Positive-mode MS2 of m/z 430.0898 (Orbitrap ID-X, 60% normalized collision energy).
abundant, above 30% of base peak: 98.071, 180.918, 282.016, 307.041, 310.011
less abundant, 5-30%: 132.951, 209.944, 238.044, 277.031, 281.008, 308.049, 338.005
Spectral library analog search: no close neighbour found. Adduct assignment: [M]+. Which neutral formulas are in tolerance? C9H25Cl2FN8O2S2 (+0.1 ppm), C17H23ClN4O3S2 (+0.8 ppm), C30H16ClF (-4.9 ppm); 164 CHNOPSFCl formulas within 5 ppm. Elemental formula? C17H23ClN4O3S2. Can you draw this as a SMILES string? Cc1cc(NC(=O)C2CCN(S(=O)(=O)c3ccc(Cl)s3)CC2)n(C(C)C)n1.
